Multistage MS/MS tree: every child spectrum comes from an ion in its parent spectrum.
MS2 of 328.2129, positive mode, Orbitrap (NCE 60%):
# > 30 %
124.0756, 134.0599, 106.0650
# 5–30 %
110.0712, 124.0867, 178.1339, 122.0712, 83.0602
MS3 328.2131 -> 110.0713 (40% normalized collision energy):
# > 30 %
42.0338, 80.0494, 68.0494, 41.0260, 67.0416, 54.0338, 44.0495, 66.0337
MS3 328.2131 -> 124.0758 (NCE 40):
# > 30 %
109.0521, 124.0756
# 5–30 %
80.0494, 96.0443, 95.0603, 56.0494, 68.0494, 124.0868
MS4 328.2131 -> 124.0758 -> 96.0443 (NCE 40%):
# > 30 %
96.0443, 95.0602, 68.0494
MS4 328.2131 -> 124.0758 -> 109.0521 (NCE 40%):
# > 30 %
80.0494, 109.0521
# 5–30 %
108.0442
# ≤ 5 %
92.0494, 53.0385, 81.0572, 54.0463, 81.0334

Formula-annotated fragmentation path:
C18H26N5O+ -(C13H18N2O)-> C5H8N3+
{"adduct": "[M+H]+", "formula": "C18H25N5O", "smiles": "CCc1cncc(C(=O)NC2CCCN(c3cc(C)nn3C)C2)c1"}
